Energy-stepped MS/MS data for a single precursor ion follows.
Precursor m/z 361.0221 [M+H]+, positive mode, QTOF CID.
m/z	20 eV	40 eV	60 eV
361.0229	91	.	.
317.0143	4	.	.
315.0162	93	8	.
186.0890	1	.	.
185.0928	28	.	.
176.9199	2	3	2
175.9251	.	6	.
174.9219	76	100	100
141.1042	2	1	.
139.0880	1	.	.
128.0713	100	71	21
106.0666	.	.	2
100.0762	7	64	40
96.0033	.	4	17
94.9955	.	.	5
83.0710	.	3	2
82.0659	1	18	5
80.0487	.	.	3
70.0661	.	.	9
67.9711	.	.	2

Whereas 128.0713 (C6H10NO2+) is the most intense fragment under gentle conditions, 174.9219 (C5H4BrS+) prevails under harsh ones.
1. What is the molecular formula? C13H17BrN2O3S
2. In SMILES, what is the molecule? CN(Cc1cc(Br)cs1)C(=O)CN1CCCC1C(=O)O
